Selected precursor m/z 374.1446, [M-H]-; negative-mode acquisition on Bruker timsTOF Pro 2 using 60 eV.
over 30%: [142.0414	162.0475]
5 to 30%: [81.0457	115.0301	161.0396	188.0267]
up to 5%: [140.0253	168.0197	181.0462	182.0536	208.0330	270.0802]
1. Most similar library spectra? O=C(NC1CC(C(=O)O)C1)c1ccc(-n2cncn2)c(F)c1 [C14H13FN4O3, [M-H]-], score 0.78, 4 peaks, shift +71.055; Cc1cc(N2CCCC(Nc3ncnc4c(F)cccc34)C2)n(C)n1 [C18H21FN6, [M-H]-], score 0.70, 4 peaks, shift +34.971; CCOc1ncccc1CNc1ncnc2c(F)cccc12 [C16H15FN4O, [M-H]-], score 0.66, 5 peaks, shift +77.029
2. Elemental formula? C18H19F2N5O2
3. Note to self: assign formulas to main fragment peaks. 208.0330 C9H4F2N3O-; 188.0267 C9H3FN3O-; 168.0197 C9H2N3O-; 162.0475 C8H5FN3-; 142.0414 C8H4N3-; 140.0253 C8H2N3-; 115.0301 C7H3N2-; 81.0457 C4H5N2-
4. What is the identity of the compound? N-[2-(difluoromethyl)-1H-1,3-benzodiazol-5-yl]-5-methyl-1-(oxan-4-yl)-1H-pyrazole-4-carboxamide
5. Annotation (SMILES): Cc1c(C(=O)Nc2ccc3[nH]c(C(F)F)nc3c2)cnn1C1CCOCC1
